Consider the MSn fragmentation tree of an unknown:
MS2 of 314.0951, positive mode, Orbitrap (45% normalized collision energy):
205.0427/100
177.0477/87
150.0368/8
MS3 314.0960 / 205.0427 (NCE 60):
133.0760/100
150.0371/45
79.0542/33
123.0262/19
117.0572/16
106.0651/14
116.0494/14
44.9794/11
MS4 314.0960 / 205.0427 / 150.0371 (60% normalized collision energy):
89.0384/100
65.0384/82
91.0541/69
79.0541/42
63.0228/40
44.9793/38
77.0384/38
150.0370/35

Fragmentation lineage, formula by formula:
C16H16N3O2S+, minus C6H7NO gives C10H9N2OS+, minus C2HNO gives C8H8NS+
Adduct	[M+H]+
Formula	C16H15N3O2S
Smiles	Cc1cc(C)c2c(N)c(C(=O)Nc3cccc(O)c3)sc2n1
